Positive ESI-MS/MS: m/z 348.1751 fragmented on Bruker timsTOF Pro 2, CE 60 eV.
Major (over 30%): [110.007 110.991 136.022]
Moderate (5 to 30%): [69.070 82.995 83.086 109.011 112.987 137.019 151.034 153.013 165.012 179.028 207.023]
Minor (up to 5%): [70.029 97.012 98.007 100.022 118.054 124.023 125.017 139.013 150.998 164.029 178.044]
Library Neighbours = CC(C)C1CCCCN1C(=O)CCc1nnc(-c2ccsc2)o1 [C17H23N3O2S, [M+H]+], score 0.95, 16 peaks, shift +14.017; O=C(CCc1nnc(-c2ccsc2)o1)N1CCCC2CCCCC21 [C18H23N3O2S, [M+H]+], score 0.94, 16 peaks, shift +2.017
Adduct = [M+H]+
Candidate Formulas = C16H19F2N7 (+2.4 ppm), C18H25N3O2S (+3.1 ppm), C12H27F2N3O4S (-3.5 ppm), C15H29ClF3NS (+4.9 ppm); 48 CHNOPSFCl formulas within 10 ppm
Formula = C18H25N3O2S
Name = N-(1-cyclohexylpropyl)-3-[5-(thiophen-3-yl)-1,3,4-oxadiazol-2-yl]propanamide
Smiles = CCC(NC(=O)CCc1nnc(-c2ccsc2)o1)C1CCCCC1
